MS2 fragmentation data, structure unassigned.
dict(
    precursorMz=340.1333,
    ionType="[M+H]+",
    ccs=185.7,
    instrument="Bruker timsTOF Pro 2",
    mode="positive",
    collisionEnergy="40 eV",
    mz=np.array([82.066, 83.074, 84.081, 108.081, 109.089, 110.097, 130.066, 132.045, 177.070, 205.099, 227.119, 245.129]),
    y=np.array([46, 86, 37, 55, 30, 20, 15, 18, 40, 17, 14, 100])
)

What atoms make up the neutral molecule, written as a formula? C15H21N3O4S
Name: 1-[3-(4-cyanophenoxy)-2-hydroxypropyl]-N-methylpyrrolidine-3-sulfonamide
Output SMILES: c1(OCC(O)CN2CCC(S(=O)(=O)NC)C2)ccc(C#N)cc1
